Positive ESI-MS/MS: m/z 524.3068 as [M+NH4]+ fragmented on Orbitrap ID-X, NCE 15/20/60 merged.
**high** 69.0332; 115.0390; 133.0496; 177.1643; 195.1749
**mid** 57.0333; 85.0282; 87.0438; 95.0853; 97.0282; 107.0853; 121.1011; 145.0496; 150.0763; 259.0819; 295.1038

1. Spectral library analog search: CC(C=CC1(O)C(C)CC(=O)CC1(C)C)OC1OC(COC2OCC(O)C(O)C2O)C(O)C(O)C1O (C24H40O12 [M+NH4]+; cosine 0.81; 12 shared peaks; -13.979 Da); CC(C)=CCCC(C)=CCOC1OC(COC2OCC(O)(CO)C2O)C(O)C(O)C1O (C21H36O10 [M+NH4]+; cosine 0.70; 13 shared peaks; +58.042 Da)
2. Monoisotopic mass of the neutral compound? 506.2727
3. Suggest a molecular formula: C24H42O11
4. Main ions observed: 295.1038 C11H19O9+, 195.1749 C13H23O+, 177.1643 C13H21+, 133.0496 C5H9O4+, 121.1011 C9H13+, 115.0390 C5H7O3+, 85.0282 C4H5O2+, 69.0332 C4H5O+
5. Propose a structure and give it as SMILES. CC(O)C=CC1C(C)CC(OC2OC(COC3OCC(O)(CO)C3O)C(O)C(O)C2O)CC1(C)C
